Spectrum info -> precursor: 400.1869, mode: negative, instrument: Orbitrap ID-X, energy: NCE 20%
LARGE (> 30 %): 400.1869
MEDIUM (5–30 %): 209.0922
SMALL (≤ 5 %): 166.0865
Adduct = [M-H]-
Formula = C21H27N3O5
Fragments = 209.0922 C10H13N2O3-; 166.0865 C9H12NO2-
Groups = ester; amide; piperidine; furan
Smiles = CCOC(=O)c1c(C)[nH]c(C(=O)N2CCCC(C(=O)NCc3ccco3)C2)c1C
Name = ETHYL 5-(3-{[(FURAN-2-YL)METHYL]CARBAMOYL}PIPERIDINE-1-CARBONYL)-2,4-DIMETHYL-1H-PYRROLE-3-CARBOXYLATE
